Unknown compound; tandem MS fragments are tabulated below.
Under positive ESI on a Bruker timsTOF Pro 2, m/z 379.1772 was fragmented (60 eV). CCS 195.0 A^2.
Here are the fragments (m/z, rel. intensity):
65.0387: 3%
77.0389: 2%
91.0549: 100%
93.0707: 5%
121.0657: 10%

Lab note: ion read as [M+H]+, so M = 379.1772 - 1.0073 = 378.1699 Da.
88 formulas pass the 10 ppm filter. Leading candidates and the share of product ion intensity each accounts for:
C21H22N4O3 +1.9 ppm, 100%
C17H27FO8 +2.5 ppm, 100%
C21H30O2S2 +3.2 ppm, 100%
Product-ion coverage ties C21H22N4O3 with C17H27FO8; formula assigned as C21H22N4O3 (+1.9 ppm, RDBE 13).
Proposed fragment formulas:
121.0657 C8H9O+, loss of C13H14N4O2
93.0707 C7H9+, loss of C14H14N4O3
91.0549 C7H7+, loss of C14H16N4O3; benzyl/tropylium
65.0387 C5H5+, loss of C16H18N4O3
Formula C21H22N4O3 - structure COc1ccccc1CN1CCN(C(=O)c2cccc(-c3nnco3)c2)CC1.
